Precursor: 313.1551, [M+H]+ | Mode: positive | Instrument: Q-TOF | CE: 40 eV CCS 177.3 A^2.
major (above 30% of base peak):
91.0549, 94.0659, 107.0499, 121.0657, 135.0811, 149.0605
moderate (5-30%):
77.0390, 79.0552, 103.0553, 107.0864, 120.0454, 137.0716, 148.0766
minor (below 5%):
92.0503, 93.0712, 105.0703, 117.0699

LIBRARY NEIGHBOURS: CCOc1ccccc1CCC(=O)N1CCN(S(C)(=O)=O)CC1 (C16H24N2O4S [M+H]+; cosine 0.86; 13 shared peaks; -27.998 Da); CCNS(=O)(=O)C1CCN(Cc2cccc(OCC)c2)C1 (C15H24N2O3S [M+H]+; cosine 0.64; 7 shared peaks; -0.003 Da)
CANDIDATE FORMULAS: C18H20N2O3 (+1.4 ppm), C12H26Cl2N4O (-1.7 ppm), C10H24N4O5S (+3.5 ppm), C17H25ClO3 (-4.5 ppm); 37 CHNOPSFCl formulas within 10 ppm
FORMULA: C18H20N2O3
SMILES: CCOc1ccccc1CCC(=O)Nc1cccc(C(N)=O)c1
